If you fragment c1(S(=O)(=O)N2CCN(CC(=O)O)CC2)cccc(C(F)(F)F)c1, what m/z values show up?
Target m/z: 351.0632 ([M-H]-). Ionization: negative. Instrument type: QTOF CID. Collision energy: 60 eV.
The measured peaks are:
>30% | 145.0280
5-30% | 208.9888 / 161.0394 / 160.0385 / 224.0016
<5% | 145.0893
CCS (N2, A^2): 179.6
